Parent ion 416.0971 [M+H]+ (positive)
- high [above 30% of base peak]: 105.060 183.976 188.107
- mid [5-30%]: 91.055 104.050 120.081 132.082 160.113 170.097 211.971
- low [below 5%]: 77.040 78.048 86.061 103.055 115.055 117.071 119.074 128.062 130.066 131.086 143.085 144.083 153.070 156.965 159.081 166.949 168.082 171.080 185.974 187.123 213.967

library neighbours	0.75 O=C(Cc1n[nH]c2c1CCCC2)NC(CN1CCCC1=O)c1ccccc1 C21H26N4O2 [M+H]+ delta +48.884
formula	C20H22BrN3O2
smiles	Cc1ccc(Br)c(CC(=O)NC(CN2CCCC2=O)c2ccccc2)n1
instrument	Bruker timsTOF Pro 2
collision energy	60 eV
ccs	191.0
